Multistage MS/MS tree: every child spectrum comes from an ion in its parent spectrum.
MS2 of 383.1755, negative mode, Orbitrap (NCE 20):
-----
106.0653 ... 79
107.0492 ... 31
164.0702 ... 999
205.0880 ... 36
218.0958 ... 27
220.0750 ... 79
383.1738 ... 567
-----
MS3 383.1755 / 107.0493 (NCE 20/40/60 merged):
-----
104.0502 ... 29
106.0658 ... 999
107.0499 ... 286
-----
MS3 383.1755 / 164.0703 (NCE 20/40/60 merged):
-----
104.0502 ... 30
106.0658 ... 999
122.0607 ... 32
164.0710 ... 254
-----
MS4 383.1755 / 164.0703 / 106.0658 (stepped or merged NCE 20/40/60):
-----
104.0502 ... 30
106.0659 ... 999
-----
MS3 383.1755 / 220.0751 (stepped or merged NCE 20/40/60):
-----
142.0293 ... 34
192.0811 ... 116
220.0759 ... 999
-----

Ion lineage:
C25H23N2O2-, minus C18H16N2O gives C7H7O-
Question: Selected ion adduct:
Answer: [M-H]-
Question: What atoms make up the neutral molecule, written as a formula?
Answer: C25H24N2O2
Question: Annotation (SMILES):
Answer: Cc1ccc(OCC(=O)NCC(c2ccccc2)c2c[nH]c3ccccc23)cc1
Question: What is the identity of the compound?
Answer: N-[2-(1H-indol-3-yl)-2-phenylethyl]-2-(4-methylphenoxy)acetamide
